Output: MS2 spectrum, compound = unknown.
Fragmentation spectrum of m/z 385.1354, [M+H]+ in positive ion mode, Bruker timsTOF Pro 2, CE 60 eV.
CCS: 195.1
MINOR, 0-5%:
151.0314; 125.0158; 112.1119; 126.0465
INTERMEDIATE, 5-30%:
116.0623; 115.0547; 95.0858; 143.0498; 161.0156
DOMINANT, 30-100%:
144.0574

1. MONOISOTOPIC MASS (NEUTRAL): 384.1274
2. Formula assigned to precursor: C18H26ClN2O3S+
3. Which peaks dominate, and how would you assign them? 161.0156 C10H6Cl+; 143.0498 C10H7O+; 116.0623 C9H8+; 115.0547 C9H7+; 95.0858 C7H11+
4. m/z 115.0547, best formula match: C9H7+
5. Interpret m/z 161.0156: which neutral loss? C8H20N2O3S
6. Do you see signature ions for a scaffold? 125.0158 = chlorobenzyl
7. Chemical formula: C18H25ClN2O3S
8. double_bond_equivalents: 7
9. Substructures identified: amide, sulfonamide, benzene ring, aryl chloride
10. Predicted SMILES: CS(=O)(=O)NC1CCCCC1CNC(=O)C1CC1c1ccc(Cl)cc1
